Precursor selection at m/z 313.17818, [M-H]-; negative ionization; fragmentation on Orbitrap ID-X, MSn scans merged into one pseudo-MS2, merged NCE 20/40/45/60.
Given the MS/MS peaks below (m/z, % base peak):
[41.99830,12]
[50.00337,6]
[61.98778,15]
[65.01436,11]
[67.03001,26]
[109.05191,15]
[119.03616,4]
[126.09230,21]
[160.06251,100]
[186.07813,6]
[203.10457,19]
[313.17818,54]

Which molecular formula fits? C16H22N6O
Best-matching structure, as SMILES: O=C(NCCNc1ccc(-n2cccn2)nn1)C1CCCCC1
